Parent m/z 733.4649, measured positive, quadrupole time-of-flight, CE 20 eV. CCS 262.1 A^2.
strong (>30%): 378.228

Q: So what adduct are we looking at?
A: [2M+Na]+
Q: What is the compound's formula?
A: C20H29N5O
